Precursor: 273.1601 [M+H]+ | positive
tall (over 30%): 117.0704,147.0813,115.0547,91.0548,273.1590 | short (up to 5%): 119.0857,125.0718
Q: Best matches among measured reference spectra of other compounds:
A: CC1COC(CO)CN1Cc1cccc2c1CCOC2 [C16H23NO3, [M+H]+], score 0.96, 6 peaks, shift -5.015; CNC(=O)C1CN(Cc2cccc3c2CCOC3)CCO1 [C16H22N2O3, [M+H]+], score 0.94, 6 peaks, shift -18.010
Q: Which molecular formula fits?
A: C16H20N2O2
Q: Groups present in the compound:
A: alcohol, tertiary amine, nitrile, benzene ring, pyrrolidine
Q: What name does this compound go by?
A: 2-{1-[(3,4-dihydro-1H-2-benzopyran-5-yl)methyl]-3-hydroxypyrrolidin-3-yl}acetonitrile
Q: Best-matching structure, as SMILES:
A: N#CCC1(O)CCN(Cc2cccc3c2CCOC3)C1
Q: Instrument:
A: Bruker timsTOF Pro 2
Q: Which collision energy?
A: stepped 20/40/60 eV
Q: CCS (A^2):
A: 165.3
